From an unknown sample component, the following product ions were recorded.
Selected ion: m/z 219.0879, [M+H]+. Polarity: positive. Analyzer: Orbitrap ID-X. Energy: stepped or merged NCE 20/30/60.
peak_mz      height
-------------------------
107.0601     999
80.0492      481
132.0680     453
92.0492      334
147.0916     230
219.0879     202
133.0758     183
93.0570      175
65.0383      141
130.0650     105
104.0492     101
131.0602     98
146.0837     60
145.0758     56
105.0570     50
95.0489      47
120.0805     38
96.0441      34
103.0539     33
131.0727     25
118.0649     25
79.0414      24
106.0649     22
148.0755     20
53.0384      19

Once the [M+H]+ adduct is accounted for, M = 219.0879 - 1.0073 = 218.0806 Da.
5 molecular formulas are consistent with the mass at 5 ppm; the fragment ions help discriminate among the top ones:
C10H10N4O2 +1.1 ppm, 100%
C5H13F3N4S -3.1 ppm, 21%
C10H18OS2 +3.3 ppm, 6%
C7H11FN4O3 -4.1 ppm, 69%
Fragment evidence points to C10H10N4O2; deviation +1.1 ppm, 8 rings plus double bonds.
Fragment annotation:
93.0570 C6H7N+, loss of C4H4N3O2
92.0492 C6H6N+, loss of C4H5N3O2
80.0492 C5H6N+, loss of C5H5N3O2
Proposed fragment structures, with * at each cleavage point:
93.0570 *Cc1ccncc1
92.0492 *Cc1ccncc1
80.0492 *c1ccncc1
Hence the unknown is Cc1c(C(=O)O)nnn1Cc1ccncc1, corresponding to C10H10N4O2.
